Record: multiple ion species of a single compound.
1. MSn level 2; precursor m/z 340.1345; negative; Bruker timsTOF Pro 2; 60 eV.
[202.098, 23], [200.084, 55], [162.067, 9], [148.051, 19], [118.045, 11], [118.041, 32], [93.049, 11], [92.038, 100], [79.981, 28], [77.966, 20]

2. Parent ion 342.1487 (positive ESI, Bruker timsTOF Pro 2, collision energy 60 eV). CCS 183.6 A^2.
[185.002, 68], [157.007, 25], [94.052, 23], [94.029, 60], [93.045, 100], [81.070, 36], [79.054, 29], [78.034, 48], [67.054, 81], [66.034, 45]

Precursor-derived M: 341.1418 from 340.1345 as [M-H]-; 341.1414 from 342.1487 as [M+H]+.
Question: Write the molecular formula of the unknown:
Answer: C15H23N3O4S
Question: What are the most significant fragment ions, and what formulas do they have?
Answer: from the [M+H]+ precursor, 185.002 C6H5N2O3S+; 93.045 C5H5N2+; 78.034 C5H4N+; 67.054 C5H7+; 66.034 C4H4N+
Question: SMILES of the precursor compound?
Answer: CCCC1(COC)CCCN1C(=O)c1ccnc(S(N)(=O)=O)c1
